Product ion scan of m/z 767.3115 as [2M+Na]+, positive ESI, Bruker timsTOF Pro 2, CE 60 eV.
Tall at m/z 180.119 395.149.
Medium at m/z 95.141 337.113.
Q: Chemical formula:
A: C19H24N4O2S
